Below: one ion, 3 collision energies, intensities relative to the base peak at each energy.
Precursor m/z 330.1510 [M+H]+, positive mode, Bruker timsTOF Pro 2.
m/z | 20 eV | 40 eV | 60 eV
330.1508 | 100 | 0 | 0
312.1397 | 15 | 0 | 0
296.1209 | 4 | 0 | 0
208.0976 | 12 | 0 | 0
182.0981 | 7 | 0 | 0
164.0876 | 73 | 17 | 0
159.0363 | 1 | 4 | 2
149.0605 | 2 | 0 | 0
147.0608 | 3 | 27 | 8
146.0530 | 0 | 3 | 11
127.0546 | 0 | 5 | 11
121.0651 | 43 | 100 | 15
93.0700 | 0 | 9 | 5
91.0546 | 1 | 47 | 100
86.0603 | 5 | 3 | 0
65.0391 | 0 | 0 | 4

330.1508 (C19H21FNO3+) is most intense at low collision energy but is overtaken by 91.0546 (C7H7+) at high collision energy.
1. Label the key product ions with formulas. 312.1397 C19H19FNO2+, 208.0976 C11H14NO3+, 164.0876 C10H11FN+, 147.0608 C10H8F+, 146.0530 C10H7F+, 127.0546 C10H7+, 121.0651 C8H9O+, 91.0546 C7H7+
2. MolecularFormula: C19H20FNO3
3. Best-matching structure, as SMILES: COc1ccccc1CC(=O)N1CC(O)CC1c1ccc(F)cc1
